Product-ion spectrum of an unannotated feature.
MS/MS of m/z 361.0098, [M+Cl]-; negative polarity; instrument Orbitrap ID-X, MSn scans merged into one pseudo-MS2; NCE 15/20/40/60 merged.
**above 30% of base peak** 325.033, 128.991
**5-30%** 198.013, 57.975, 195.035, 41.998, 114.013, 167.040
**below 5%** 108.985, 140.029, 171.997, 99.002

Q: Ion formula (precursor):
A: C13H12Cl2FN4OS-
Q: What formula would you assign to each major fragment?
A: 325.033 C13H11ClFN4OS-; 198.013 C9H6ClFNO-; 195.035 C7H7N4OS-; 167.040 C6H7N4S-; 128.991 C6H3ClF-; 114.013 C3H4N3S-; 108.985 C6H2Cl-; 41.998 CNO-
Q: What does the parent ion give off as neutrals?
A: ClH (hydrogen chloride) to 325.033
Q: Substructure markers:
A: 41.998 = cyanate
Q: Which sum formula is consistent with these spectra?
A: C13H12ClFN4OS
Q: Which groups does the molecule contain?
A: amide, benzene ring, aryl fluoride, aryl chloride
Q: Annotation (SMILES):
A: Clc1cc(F)cc(C(=O)NC2CN(c3nnc(C)s3)C2)c1
